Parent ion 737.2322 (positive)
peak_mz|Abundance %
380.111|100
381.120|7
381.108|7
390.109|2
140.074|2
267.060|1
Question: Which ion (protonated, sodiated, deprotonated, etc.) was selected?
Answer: [2M+Na]+
Question: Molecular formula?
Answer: C17H21F2NO3S
Question: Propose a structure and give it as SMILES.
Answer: CC(C)=CC1C(C(=O)Nc2ccc(S(=O)(=O)C(F)F)cc2)C1(C)C
Question: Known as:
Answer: N-(4-difluoromethanesulfonylphenyl)-2,2-dimethyl-3-(2-methylprop-1-en-1-yl)cyclopropane-1-carboxamide
Question: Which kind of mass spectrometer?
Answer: Bruker timsTOF Pro 2
Question: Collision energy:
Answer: 40 eV
Question: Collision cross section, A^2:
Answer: 260.7
